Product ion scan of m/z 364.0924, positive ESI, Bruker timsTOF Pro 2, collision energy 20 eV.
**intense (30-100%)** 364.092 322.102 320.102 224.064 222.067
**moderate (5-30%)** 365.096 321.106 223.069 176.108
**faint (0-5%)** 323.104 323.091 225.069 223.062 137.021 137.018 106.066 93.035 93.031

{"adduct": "[M+Na]+", "formula": "C16H20ClNO5", "groups": "carboxylic acid, amide, benzene ring, aryl chloride", "smiles": "CC(C)COc1ccc(NC(=O)C2(C(=O)O)CCCO2)cc1Cl"}
